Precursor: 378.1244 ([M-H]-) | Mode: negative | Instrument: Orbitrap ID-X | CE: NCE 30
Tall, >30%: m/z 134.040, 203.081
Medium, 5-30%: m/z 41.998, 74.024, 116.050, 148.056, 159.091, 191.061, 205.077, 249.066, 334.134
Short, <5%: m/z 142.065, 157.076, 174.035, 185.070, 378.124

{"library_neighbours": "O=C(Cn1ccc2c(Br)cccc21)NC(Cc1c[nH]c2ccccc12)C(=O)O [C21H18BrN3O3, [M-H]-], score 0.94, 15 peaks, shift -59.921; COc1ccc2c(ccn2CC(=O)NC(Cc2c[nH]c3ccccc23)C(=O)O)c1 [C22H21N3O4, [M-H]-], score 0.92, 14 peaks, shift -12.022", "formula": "C21H18FN3O3", "fragments": "203.081 C11H11N2O2-; 148.056 C9H7FN-; 134.040 C8H5FN-", "groups": "carboxylic acid; amide; benzene ring; indole; aryl fluoride", "smiles": "O=C(Cn1ccc2ccc(F)cc21)NC(Cc1c[nH]c2ccccc12)C(=O)O"}
